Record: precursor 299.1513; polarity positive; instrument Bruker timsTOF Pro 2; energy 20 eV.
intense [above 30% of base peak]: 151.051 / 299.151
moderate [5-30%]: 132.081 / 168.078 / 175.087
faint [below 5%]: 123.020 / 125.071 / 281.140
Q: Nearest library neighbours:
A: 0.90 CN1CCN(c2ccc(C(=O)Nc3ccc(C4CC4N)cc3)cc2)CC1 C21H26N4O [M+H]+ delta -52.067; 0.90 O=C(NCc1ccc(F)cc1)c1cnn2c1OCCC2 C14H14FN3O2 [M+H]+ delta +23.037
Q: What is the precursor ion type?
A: [M+H]+
Q: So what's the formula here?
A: C16H18N4O2
Q: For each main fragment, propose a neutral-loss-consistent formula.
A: 175.087 C10H11N2O+, 151.051 C7H7N2O2+, 132.081 C9H10N+
Q: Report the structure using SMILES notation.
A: c1(C(=O)NC2CCCc3cccnc32)cnn2c1OCCC2
Q: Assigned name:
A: N-[(8R)-5,6,7,8-tetrahydroquinolin-8-yl]-5H,6H,7H-pyrazolo[3,2-b][1,3]oxazine-3-carboxamide
